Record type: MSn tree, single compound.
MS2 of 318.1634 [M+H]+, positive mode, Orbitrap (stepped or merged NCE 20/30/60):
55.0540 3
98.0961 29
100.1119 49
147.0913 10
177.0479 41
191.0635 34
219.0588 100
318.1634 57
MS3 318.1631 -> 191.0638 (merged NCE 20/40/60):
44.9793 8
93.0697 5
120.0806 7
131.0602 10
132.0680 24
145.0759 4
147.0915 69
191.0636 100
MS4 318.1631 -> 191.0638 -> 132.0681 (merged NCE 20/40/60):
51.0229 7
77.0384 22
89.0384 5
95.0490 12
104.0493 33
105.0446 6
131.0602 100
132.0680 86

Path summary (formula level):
C17H24N3OS+ -(C7H13NO)-> C10H11N2S+ -(C2H3S)-> C8H8N2+
What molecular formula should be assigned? C17H23N3OS. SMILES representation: Cc1cc2nc(SCC(=O)N3CCCCCC3)[nH]c2cc1C.
